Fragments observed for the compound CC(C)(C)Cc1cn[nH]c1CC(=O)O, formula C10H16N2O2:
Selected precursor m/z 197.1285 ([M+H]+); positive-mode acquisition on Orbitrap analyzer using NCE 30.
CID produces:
m/z:95.0602, i:100 | m/z:109.0759, i:22 | m/z:151.1230, i:20
